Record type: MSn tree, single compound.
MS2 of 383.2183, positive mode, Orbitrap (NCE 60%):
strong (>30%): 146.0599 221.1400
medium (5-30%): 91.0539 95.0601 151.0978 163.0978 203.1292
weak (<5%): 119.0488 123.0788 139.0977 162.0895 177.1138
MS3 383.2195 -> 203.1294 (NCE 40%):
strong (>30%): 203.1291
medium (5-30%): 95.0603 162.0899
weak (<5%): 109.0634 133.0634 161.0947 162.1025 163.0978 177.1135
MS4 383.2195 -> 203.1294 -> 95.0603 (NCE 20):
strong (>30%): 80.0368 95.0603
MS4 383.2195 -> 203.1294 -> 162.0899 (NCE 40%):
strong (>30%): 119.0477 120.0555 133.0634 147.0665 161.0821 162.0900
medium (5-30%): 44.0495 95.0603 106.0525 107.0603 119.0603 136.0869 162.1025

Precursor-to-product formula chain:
C20H27N6O2+ -(C9H12N2O2)-> C11H15N4+ -(C6H8N2)-> C5H7N2+
C20H27N6O2+ -(C9H12N2O2)-> C11H15N4+ -(C3H5)-> C8H10N4+
How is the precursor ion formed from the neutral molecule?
[M+H]+
Deduce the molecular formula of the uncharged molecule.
C20H26N6O2
In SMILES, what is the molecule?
COc1ccc(CNCC2CC(O)CN2c2cc(N(C)C)ncn2)cc1C#N
